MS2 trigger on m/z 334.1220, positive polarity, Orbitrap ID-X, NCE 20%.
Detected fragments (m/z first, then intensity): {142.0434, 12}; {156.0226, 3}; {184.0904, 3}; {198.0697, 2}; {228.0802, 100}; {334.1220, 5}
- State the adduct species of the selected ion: [M+H]+
- How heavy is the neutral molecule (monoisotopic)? 333.1147
- Candidate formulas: C16H19N3O3S (0.0 ppm), C14H13F2N7O (-0.7 ppm), C14H21FNO5P (+1.8 ppm), C11H19F4N3O2S (+3.9 ppm), C13H17F6NO2 (-4.9 ppm); 35 CHNOPSFCl formulas within 5 ppm
- Empirical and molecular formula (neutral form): C16H19N3O3S
- Elemental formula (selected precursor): C16H20N3O3S+
- Can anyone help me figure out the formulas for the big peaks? 228.0802 C9H14N3O2S+, 184.0904 C8H14N3S+, 142.0434 C5H8N3S+
- Molecular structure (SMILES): C1OC(c2ccccc2)OCC1(C)C(=O)Nc1nnc(CC)s1
- Give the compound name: N-(5-ethyl-1,3,4-thiadiazol-2-yl)-5-methyl-2-phenyl-1,3-dioxane-5-carboxamide
